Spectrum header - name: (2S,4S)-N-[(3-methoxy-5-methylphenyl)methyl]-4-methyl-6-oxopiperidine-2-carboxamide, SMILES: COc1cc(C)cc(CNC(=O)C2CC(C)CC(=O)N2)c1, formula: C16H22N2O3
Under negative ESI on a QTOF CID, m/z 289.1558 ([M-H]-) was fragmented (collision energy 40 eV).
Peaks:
+++ (above 30% of base peak): 110.061; 134.062. ++ (5-30%): 82.066; 112.077; 116.052; 120.059; 121.066; 140.074; 161.048; 162.055; 274.132. + (below 5%): 94.030; 95.049; 97.065; 124.078; 136.065; 163.064; 176.072; 178.087; 187.087.
